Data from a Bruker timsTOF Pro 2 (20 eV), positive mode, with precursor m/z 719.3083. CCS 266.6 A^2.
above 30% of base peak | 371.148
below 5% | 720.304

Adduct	[2M+Na]+
Formula	C20H20N4O2
Fragments	371.148 C20H20N4NaO2+
Rdbe	13
